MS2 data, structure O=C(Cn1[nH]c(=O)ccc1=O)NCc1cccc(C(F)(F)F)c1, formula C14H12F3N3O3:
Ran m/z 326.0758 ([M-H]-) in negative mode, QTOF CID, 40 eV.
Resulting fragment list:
110.011/19, 110.015/6, 111.001/12,
111.020/76, 145.026/100, 160.046/6
Collision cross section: 176.7
